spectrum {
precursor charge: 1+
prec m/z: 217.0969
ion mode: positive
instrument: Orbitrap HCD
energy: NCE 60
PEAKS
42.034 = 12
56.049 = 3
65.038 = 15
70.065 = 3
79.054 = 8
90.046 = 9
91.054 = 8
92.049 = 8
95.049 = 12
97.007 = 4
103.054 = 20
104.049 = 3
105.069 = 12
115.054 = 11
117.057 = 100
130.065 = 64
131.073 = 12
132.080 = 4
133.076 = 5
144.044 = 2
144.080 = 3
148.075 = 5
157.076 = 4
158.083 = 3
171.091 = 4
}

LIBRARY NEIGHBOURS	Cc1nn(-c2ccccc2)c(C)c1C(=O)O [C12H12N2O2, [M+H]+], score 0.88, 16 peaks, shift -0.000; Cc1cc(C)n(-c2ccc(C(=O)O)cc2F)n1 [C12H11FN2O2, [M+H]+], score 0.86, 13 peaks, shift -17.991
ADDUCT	[M+H]+
CANDIDATE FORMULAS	C12H12N2O2 (-1.2 ppm), C9H16ClF3 (+1.7 ppm), C7H12F4N2O (+4.8 ppm); 4 CHNOPSFCl formulas within 5 ppm
FORMULA	C12H12N2O2
PRECURSOR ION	C12H13N2O2+
FRAGMENTS	171.091 C11H11N2+, 158.083 C10H10N2+, 157.076 C10H9N2+, 95.049 C6H7O+, 79.054 C6H7+
SMILES	Cc1cc(C)n(-c2ccc(C(=O)O)cc2)n1
